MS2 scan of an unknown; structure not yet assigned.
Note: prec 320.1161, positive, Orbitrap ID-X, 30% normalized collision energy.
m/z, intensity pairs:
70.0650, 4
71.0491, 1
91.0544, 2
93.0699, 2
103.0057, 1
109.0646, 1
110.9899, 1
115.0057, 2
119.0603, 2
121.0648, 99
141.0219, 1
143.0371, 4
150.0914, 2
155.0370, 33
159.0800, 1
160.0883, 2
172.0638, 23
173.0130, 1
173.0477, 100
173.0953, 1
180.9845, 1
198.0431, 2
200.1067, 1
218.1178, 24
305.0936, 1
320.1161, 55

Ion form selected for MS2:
[M+H]+
Elemental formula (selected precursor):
C16H19ClN3O2+
Fragment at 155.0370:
C7H8ClN2+
Which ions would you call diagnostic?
91.0544 = benzyl/tropylium
Give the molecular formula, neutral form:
C16H18ClN3O2
RDB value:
9
Structural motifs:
amide; methoxy; benzene ring; pyrazole; aryl chloride
Structure, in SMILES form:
COc1ccccc1CC(=O)N1CC(Cn2cc(Cl)cn2)C1
Which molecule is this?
1-{3-[(4-chloro-1H-pyrazol-1-yl)methyl]azetidin-1-yl}-2-(2-methoxyphenyl)ethan-1-one
